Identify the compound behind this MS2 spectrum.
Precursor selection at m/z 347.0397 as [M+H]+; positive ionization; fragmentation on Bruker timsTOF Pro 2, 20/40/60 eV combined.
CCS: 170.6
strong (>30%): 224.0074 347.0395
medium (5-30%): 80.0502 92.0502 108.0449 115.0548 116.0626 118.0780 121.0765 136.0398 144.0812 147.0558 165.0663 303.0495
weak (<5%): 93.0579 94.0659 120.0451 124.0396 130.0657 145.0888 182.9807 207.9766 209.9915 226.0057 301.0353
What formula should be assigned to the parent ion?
C16H16BrN2O2+
Top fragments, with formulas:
224.0074 C10H11BrN+, 136.0398 C7H6NO2+, 116.0626 C9H8+
Fragment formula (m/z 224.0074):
C10H11BrN+
What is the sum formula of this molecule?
C16H15BrN2O2
Any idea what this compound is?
2-[(5-bromo-1,2,3,4-tetrahydroisoquinolin-2-yl)methyl]pyridine-3-carboxylic acid
SMILES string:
O=C(O)c1cccnc1CN1CCc2c(Br)cccc2C1
